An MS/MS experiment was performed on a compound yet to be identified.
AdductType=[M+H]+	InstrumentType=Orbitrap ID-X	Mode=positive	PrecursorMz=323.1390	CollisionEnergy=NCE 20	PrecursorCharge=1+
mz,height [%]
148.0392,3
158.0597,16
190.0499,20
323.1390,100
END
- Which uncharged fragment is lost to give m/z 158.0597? C9H11NO2
- Neutral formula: C19H18N2O3
- Sum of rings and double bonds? 12
- Write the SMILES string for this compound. COc1ccccc1CC(=O)NCc1ccc(-c2ccco2)nc1
